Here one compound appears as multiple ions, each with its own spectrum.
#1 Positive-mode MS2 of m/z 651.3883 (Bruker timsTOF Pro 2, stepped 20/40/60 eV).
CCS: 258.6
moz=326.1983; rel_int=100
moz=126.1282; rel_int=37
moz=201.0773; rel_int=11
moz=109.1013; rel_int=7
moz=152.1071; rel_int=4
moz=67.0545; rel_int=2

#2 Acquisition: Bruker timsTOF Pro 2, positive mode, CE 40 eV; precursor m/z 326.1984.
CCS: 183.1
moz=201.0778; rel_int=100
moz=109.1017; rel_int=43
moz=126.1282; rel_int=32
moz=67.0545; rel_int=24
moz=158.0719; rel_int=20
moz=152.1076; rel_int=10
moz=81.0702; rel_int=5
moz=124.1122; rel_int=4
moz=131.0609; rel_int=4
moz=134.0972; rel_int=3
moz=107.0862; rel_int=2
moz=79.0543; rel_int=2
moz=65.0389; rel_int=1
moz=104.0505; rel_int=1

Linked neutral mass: 325.1905 from 651.3883 as [2M+H]+, 325.1911 from 326.1984 as [M+H]+
{"formula": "C18H23N5O", "fragments": "from the [M+H]+ precursor, 201.0778 C10H9N4O+; 158.0719 C9H8N3+; 126.1282 C8H16N+; 109.1017 C8H13+; 67.0545 C5H7+", "smiles": "O=C(NCc1cccc(-n2cncn2)c1)N1CCCC2CCCC21"}
